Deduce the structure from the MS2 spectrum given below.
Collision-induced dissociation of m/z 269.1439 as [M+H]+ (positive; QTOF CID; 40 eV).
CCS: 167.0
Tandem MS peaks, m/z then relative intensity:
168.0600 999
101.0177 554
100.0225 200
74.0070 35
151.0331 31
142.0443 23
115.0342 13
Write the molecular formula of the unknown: C12H20N4OS. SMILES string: CC(Nc1nc(C2CC2)ns1)C(=O)NC(C)(C)C. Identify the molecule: N-tert-butyl-2-[(3-cyclopropyl-1,2,4-thiadiazol-5-yl)amino]propanamide.
